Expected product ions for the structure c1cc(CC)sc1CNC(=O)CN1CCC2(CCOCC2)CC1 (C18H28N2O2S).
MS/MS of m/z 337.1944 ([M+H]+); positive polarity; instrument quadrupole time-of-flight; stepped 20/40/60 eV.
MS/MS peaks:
[peak 81.070 I=3 (C6H9+), peak 91.054 I=16 (C7H7+), peak 97.011 I=9 (C5H5S+), peak 110.019 I=10 (C6H6S+), peak 125.042 I=100 (C7H9S+), peak 127.039 I=5, peak 168.139 I=38 (C10H18NO+), peak 337.195 I=53 (C18H29N2O2S+)]
CCS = 192.5
